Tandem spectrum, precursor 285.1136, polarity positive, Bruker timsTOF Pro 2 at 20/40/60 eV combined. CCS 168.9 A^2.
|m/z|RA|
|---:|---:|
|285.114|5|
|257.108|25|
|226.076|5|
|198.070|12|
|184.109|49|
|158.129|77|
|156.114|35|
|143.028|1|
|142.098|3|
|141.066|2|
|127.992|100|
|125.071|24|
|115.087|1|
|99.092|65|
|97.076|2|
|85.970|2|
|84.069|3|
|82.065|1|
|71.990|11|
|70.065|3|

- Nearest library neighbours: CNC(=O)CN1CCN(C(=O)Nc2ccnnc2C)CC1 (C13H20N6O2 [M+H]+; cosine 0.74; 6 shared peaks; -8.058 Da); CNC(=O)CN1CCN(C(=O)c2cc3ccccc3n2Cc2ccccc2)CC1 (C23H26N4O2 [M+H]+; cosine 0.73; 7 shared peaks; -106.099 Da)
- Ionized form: [M+H]+
- Molecular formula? C10H16N6O2S
- IHD? 6
- Which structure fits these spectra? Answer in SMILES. CNC(=O)CN1CCN(C(=O)Nc2cnns2)CC1
